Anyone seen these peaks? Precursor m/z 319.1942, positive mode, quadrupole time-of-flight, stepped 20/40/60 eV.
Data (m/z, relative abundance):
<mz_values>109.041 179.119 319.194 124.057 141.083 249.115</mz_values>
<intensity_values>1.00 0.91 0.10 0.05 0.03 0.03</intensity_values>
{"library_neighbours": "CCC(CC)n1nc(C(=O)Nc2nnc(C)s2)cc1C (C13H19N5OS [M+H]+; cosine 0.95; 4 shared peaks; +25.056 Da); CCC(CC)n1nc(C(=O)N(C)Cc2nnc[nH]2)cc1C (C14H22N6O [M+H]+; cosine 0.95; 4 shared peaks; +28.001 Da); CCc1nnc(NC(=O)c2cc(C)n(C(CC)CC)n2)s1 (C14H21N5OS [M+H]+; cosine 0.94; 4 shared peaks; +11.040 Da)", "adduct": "[M+H]+", "neutral_mass": "318.1856", "candidate_formulas": "C16H30O4S (+1.4 ppm), C11H25F3N4O3 (-3.0 ppm), C17H23FN4O (+4.2 ppm); 18 CHNOPSFCl formulas within 10 ppm", "formula": "C17H23FN4O", "fragments": "179.119 C10H15N2O+; 124.057 C7H7FN+; 109.041 C5H5N2O+", "smiles": "c1nn(C(CC)CC)c(C)c1C(=O)NC(C)c1ncccc1F"}
